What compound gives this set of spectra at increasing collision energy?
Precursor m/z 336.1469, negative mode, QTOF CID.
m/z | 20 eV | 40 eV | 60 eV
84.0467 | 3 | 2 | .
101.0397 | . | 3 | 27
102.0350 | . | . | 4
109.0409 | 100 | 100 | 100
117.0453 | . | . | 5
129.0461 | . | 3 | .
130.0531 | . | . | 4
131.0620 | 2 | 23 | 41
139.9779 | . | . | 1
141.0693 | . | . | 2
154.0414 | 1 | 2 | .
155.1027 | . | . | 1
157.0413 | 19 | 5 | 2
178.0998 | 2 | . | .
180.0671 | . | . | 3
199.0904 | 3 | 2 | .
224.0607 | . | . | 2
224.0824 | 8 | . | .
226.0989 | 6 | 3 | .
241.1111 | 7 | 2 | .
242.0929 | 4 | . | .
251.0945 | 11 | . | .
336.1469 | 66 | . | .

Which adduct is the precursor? [M-H]-. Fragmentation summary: 157.0413 C9H5N2O-; 131.0620 C8H7N2-; 109.0409 C5H5N2O-. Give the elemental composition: C18H19N5O2. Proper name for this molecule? 1-[2-(5-cyclopropyl-1,2,4-oxadiazol-3-yl)pyrrolidin-1-yl]-2-(1H-indazol-3-yl)ethan-1-one. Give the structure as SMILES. O=C(Cc1n[nH]c2ccccc12)N1CCCC1c1noc(C2CC2)n1.
